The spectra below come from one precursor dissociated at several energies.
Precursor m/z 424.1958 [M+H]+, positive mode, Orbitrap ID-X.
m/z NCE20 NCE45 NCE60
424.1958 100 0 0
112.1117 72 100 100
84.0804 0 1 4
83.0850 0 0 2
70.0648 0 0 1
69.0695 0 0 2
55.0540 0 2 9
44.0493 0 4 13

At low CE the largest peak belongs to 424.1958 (C20H25F3N5O2+); by high CE, 112.1117 (C7H14N+) is largest.
formula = C20H24F3N5O2
smiles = CC1CCCCN1CC(=O)Nc1ccc(F)c(NC(=O)c2cnn(C)c2C(F)F)c1
